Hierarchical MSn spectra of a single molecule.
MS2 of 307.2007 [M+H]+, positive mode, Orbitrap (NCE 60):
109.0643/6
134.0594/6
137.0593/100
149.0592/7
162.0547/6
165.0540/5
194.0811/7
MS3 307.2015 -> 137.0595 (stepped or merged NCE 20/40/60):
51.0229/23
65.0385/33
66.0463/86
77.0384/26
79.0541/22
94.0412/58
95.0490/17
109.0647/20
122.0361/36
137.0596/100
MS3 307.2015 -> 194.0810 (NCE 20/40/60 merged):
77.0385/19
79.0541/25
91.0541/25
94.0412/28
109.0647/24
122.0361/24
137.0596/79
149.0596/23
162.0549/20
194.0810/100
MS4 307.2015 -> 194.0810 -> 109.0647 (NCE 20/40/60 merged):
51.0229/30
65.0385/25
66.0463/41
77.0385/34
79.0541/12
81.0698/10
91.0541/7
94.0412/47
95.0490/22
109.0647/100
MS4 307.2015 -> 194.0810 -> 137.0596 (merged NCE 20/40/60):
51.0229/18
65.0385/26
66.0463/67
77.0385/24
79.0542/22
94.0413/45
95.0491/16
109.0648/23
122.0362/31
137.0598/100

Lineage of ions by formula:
C17H27N2O3+ -(C9H18N2O)-> C8H9O2+
C17H27N2O3+ -(C7H15N)-> C10H12NO3+ -(C3H3NO2)-> C7H9O+
C17H27N2O3+ -(C7H15N)-> C10H12NO3+ -(C2H3NO)-> C8H9O2+
Molecular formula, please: C17H26N2O3
Candidate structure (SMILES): COc1cccc(CNC2CC2)c1OCC(=O)NC(C)(C)C
